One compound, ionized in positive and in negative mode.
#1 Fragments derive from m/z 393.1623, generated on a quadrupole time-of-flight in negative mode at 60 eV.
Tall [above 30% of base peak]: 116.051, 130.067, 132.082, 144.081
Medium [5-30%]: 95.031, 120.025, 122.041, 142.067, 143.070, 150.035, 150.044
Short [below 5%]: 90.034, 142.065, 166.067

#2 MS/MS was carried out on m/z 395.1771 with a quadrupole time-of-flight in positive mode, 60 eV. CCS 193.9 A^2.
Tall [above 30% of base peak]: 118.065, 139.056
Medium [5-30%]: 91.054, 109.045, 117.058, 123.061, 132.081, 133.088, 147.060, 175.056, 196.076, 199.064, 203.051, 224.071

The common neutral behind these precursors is 394.1696 from 393.1623 as [M-H]-, 394.1698 from 395.1771 as [M+H]+.
Question: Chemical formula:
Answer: C23H23FN2O3
Question: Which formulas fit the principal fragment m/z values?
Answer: from the [M+H]+ precursor, 139.056 C8H8FO+; 132.081 C9H10N+; 118.065 C8H8N+; 109.045 C7H6F+; 91.054 C7H7+
Question: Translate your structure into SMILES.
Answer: CC1Cc2ccccc2N1Cc1ccoc1C(=O)NCc1ccc(F)c(CO)c1
